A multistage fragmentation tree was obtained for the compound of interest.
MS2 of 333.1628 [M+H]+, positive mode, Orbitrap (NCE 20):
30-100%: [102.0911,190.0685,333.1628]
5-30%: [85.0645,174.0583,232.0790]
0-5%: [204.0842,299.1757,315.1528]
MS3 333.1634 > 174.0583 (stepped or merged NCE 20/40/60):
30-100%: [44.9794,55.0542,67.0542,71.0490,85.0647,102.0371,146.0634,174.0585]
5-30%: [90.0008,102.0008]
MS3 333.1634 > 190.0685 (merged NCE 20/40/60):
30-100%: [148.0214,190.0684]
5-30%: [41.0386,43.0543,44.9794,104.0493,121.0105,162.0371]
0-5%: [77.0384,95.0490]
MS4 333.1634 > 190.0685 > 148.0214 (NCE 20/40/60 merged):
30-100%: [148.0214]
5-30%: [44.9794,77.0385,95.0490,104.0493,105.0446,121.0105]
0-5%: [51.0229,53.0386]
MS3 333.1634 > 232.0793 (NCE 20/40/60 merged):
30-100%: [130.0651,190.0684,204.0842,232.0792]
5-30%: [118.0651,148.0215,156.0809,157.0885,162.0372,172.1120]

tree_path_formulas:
C18H25N2O2S+ -(C11H13N)-> C7H12NO2S+
C18H25N2O2S+ -(C7H13NO2)-> C11H12NS+ -(C3H6)-> C8H6NS+
C18H25N2O2S+ -(C5H11NO)-> C13H14NOS+
{"formula": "C18H24N2O2S", "smiles": "CCCn1cc(SCC(=O)NCC2CCCO2)c2ccccc21"}
